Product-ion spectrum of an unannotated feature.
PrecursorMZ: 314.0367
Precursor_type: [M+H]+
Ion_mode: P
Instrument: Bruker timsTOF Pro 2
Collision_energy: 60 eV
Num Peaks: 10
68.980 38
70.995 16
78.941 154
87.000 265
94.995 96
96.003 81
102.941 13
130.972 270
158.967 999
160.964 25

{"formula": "C12H12ClN3O3S", "smiles": "Cc1csc(C(=O)N2CCOCC2c2ncon2)c1Cl"}
